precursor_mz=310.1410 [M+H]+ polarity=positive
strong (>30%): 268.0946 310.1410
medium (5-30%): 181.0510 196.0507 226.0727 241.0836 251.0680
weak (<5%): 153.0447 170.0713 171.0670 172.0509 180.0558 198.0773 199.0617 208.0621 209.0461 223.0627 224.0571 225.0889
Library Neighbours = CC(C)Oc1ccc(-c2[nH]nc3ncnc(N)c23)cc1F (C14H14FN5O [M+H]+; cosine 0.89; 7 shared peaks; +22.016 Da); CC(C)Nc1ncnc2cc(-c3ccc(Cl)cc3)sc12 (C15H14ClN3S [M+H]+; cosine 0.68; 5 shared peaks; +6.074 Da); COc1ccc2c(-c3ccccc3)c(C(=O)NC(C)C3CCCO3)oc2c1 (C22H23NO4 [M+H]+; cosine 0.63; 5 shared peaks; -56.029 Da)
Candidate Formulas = C7H16F5N7O (+0.2 ppm), C15H15N7O (-0.3 ppm), C13H25FNO2PS (+3.1 ppm); 18 CHNOPSFCl formulas within 5 ppm
Formula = C15H15N7O
Neutral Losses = C3H6 (propene) to 268.0946
Class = Organoheterocyclic compounds / Benzoxazoles
Name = Sapanisertib
Smiles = o1c(N)nc2cc(-c3nn(C(C)C)c4ncnc(N)c34)ccc12
Instrument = Orbitrap ID-X
Collision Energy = stepped or merged NCE 15/20/45/60
